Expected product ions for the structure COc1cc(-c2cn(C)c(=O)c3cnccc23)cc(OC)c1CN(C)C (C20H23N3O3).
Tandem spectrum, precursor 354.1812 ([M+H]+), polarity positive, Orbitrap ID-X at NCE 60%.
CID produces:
309.1238:2
264.0897:62
263.0808:3
251.1188:3
249.1025:53
248.0949:6
247.0878:3
236.0948:12
235.0870:22
234.0791:100
233.0712:4
224.1073:3
221.0711:18
210.0914:2
208.1002:2
208.0765:2
206.0842:6
197.0714:3
194.0964:3
180.0812:4
